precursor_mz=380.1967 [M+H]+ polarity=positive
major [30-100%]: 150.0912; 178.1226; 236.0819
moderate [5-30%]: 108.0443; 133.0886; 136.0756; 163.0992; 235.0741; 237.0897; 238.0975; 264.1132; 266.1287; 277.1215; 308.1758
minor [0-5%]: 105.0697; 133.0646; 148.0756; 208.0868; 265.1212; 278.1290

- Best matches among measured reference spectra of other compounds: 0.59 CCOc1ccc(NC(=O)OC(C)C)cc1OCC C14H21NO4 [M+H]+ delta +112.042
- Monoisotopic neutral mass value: 379.1896
- Possible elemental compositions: C22H25N3O3 (-0.4 ppm), C19H29ClF3NO (+1.2 ppm), C15H31ClN5O2P (-2.5 ppm), C17H25F4N3O2 (+3.0 ppm), C15H30FN5OS2 (+4.9 ppm); 29 CHNOPSFCl formulas within 5 ppm
- Chemical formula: C22H25N3O3
- Which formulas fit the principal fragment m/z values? 266.1287 C16H16N3O+, 264.1132 C16H14N3O+, 238.0975 C14H12N3O+, 178.1226 C11H16NO+, 150.0912 C9H12NO+
- Name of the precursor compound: ethyl 4-[(4-ethoxyphenyl)(propyl)amino]quinazoline-2-carboxylate
- Any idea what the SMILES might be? CCCN(c1ccc(OCC)cc1)c1nc(C(=O)OCC)nc2ccccc12
- Instrument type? Orbitrap ID-X
- CE: NCE 60%
